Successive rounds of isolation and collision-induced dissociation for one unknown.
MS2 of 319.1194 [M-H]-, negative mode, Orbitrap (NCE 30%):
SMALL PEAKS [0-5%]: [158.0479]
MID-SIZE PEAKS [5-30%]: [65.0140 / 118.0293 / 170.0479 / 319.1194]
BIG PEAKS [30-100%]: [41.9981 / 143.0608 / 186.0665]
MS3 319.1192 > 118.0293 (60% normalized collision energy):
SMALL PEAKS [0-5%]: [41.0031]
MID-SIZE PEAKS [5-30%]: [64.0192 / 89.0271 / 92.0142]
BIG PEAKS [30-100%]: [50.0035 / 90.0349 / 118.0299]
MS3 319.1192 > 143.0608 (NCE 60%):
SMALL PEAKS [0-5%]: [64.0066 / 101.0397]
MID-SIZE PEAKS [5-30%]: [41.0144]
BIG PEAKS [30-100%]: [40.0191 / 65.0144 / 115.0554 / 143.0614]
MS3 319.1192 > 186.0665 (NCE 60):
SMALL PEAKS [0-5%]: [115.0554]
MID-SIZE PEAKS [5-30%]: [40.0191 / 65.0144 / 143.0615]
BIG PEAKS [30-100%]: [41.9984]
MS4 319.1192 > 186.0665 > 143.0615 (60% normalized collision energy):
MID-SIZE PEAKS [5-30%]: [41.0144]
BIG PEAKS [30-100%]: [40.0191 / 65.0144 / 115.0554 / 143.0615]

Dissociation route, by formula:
C18H15N4O2- -(C11H11N3O)-> C7H4NO-
C18H15N4O2- -(C9H8N2O2)-> C9H7N2-
C18H15N4O2- -(C8H7NO)-> C10H8N3O- -(CHNO)-> C9H7N2-
Provide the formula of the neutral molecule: C18H16N4O2. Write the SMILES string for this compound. COc1ccc(C=NNC(=O)c2cc(-c3ccccc3)n[nH]2)cc1. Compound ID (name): 5-Phenyl-2H-pyrazole-3-carboxylic acid (4-methoxy-benzylidene)-hydrazide.
